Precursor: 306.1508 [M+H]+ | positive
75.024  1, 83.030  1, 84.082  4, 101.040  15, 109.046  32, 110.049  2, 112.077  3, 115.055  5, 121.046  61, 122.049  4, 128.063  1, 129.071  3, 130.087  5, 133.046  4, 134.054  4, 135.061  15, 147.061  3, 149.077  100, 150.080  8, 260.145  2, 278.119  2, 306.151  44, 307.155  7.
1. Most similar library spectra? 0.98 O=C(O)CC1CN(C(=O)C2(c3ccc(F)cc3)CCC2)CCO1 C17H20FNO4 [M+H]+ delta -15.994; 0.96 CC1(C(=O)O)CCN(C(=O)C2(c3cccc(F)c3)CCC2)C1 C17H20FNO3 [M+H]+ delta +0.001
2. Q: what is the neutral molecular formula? C17H20FNO3
3. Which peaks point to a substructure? 109.046 = fluorobenzyl
4. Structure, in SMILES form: C1(C(=O)N2CCC(C)(C(=O)O)C2)(c2ccc(F)cc2)CCC1
5. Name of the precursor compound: 1-[1-(4-fluorophenyl)cyclobutanecarbonyl]-3-methylpyrrolidine-3-carboxylic acid
6. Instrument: Bruker timsTOF Pro 2
7. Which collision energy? stepped 20/40/60 eV
8. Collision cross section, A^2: 168.4
